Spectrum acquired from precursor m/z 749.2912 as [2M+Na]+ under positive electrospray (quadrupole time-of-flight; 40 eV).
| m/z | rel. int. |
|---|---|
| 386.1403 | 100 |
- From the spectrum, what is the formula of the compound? C19H25NO4S
- Elemental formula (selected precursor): C38H50N2NaO8S2+
- Peak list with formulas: 386.1403 C19H25NNaO4S+
